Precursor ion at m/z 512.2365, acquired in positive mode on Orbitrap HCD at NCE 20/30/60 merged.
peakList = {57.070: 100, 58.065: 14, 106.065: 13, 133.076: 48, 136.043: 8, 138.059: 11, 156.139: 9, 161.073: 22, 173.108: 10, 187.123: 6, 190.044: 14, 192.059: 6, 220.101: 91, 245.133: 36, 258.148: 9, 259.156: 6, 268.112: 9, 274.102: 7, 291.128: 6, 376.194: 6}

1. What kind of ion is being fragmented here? [M+H]+
2. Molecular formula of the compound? C23H37N5O4S2
3. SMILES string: CCNCCS(=O)(=O)NCC1(c2ccccc2)SC(NC(=O)C(C)(C)C)=NN1C(=O)C(C)(C)C
4. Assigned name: Litronesib
